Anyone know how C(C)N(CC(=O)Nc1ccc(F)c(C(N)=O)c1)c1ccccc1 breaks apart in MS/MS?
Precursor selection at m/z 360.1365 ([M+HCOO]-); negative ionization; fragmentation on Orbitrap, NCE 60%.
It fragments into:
m/z=41.998 height=1000, m/z=44.998 height=310, m/z=92.050 height=43, m/z=110.041 height=485, m/z=132.045 height=65, m/z=136.020 height=54, m/z=150.035 height=28, m/z=153.046 height=824, m/z=159.019 height=28, m/z=193.041 height=244, m/z=243.093 height=59, m/z=314.131 height=33
